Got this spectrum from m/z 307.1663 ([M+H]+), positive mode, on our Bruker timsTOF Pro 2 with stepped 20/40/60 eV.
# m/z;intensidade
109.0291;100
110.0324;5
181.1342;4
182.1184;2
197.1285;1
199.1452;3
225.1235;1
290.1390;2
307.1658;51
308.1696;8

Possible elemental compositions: C15H27ClO4 (-2.5 ppm), C16H22N2O4 (+3.5 ppm), C14H19FN6O (-4.6 ppm), C11H23ClN6O2 (+6.3 ppm); 26 CHNOPSFCl formulas within 10 ppm
Deduce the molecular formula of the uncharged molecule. C16H22N2O4
Best-matching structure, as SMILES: Cc1occc1C(=O)N1CCC(C2OCCC2C(N)=O)CC1
